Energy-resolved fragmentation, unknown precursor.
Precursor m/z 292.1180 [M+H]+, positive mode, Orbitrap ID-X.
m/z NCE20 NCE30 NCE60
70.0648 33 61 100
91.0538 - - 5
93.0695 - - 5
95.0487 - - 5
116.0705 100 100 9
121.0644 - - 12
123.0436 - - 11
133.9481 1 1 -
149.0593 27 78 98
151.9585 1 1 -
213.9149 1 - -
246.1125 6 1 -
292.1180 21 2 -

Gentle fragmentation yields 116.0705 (C5H10NO2+) as the main ion, while stronger fragmentation makes 70.0648 (C4H8N+) the main ion.
- Main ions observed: 149.0593 C9H9O2+, 123.0436 C7H7O2+, 121.0644 C8H9O+, 116.0705 C5H10NO2+, 70.0648 C4H8N+
- What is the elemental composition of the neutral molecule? C15H17NO5
- Canonical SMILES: O=C(O)C1CCCN1C(=O)Cc1ccc2c(c1)OCCO2
